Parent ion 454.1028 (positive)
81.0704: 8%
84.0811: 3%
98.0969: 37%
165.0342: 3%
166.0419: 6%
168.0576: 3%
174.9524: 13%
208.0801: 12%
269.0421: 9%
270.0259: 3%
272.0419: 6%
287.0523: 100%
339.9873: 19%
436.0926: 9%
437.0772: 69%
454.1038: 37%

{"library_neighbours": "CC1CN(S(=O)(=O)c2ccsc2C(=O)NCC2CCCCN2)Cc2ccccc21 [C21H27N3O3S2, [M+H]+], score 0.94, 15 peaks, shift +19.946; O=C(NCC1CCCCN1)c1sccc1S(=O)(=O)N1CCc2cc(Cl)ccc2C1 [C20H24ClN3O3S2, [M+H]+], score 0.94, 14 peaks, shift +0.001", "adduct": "[M+H]+", "formula": "C20H24ClN3O3S2", "rdbe": "10", "groups": "amide, secondary amine, sulfonamide, benzene ring, piperidine, thiophene, aryl chloride", "smiles": "O=C(NCC1CCCCN1)c1sccc1S(=O)(=O)N1CCc2c(Cl)cccc2C1", "instrument": "Bruker timsTOF Pro 2", "collision_energy": "40 eV", "ccs": "196.8"}
